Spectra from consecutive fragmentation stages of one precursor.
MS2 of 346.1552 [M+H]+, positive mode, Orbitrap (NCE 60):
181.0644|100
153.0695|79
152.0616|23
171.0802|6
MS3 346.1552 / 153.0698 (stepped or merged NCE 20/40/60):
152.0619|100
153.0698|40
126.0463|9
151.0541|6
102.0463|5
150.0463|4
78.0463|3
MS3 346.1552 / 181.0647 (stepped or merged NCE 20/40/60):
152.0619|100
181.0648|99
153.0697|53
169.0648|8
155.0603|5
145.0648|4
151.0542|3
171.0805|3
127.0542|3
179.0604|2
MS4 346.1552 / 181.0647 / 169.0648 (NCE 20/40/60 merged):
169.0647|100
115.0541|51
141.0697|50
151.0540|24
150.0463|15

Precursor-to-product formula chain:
C21H20N3O2+, minus C9H11N3O2 gives C12H9+
C21H20N3O2+, minus C8H11N3O gives C13H9O+, minus C gives C12H9O+
Deduce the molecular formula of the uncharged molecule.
C21H19N3O2
Putative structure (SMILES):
O=C(c1ccc(-c2ccccc2)cc1)N1CC(c2nc(C3CC3)no2)C1
